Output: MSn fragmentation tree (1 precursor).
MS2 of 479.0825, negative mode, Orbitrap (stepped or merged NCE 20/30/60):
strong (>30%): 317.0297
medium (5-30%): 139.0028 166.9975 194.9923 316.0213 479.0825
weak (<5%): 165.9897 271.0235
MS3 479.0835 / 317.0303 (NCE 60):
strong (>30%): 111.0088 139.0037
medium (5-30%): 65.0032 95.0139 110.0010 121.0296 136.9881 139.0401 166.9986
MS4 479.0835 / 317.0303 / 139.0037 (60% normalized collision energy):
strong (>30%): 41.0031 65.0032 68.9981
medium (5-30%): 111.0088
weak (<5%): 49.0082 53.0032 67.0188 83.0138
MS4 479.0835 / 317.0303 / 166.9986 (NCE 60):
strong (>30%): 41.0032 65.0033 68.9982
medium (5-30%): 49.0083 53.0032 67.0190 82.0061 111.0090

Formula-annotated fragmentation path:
C21H19O13-, minus C6H10O5 gives C15H9O8-
Ionization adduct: [M-H]-
Neutral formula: C21H20O13
Report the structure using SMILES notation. O=c1c(O)c(-c2ccc(O)c(O)c2)oc2c(OC3OC(CO)C(O)C(O)C3O)c(O)cc(O)c12
Compound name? Gossypin
